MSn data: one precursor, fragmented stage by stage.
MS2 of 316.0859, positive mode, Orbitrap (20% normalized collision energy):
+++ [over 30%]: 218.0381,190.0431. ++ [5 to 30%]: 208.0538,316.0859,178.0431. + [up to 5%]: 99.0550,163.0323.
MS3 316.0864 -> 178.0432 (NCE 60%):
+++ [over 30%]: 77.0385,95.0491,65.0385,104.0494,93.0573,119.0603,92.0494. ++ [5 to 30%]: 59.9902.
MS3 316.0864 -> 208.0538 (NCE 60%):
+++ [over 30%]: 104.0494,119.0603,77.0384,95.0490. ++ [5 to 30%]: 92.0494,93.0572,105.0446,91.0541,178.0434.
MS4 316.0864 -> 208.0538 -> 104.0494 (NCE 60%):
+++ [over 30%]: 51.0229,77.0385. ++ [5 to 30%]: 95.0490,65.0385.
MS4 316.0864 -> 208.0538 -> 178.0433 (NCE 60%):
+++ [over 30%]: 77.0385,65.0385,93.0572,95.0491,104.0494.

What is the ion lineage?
C14H14N5O2S+ -(C6H6N2O2)-> C8H8N3S+
{"adduct": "[M+H]+", "formula": "C14H13N5O2S", "name": "N-(5-methyl-3-isoxazolyl)-2-[(1-phenyl-1H-1,2,4-triazol-5-yl)sulfanyl]acetamide", "smiles": "Cc1cc(NC(=O)CSc2ncnn2-c2ccccc2)no1"}
